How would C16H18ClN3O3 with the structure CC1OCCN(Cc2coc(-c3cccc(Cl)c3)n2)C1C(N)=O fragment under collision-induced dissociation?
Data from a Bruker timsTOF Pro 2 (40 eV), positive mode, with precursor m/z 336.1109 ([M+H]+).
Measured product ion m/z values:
84.045[4] <C4H6NO+>,99.069[24] <C5H9NO+>,102.047[6],137.016[100],138.995[9],164.027[23] <C9H7ClN+>,192.022[10] <C10H7ClNO+>,291.090[5] <C15H16ClN2O2+>
